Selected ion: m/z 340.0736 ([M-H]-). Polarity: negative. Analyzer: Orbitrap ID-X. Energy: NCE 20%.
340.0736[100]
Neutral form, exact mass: 341.0810
Candidate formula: C15H14F3N3OS
Assign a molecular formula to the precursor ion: C15H13F3N3OS-
